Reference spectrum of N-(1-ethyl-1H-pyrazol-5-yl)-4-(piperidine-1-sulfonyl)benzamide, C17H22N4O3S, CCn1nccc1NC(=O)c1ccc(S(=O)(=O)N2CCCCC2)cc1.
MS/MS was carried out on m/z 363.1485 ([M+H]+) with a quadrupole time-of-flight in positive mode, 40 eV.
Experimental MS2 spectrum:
mz,intensity,formula
77.040,2,C6H5+
84.082,19,C5H10N+
105.034,14,C7H5O+
113.072,3,
132.049,5,C5H10NOS+
160.113,4,
170.072,4,C10H8N3+
186.067,8,C10H8N3O+
187.075,3,
188.108,100,
214.098,3,C12H12N3O+
215.106,15,
252.069,43,C12H14NO3S+
253.146,5,
317.108,29,C15H17N4O2S+
335.118,9,C15H19N4O3S+
363.150,17,C17H23N4O3S+
CCS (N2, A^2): 198.7
